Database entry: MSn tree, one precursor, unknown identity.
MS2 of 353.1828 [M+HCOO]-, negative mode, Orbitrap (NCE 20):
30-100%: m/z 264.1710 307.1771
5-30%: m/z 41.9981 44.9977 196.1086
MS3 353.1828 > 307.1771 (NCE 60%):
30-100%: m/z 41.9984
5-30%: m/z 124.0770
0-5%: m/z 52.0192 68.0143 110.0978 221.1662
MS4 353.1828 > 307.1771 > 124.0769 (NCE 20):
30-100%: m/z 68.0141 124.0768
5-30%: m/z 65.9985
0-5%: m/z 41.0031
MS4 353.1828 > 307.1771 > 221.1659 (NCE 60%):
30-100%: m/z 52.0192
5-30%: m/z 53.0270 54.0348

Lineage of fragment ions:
C16H25N4O5- -(CH2O2)-> C15H23N4O3- -(C8H13N3O2)-> C7H10NO-
{"formula": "C15H24N4O3", "smiles": "CC(C)(C)n1cc(CNC(=O)NCC2CCC2)c(=O)[nH]c1=O"}
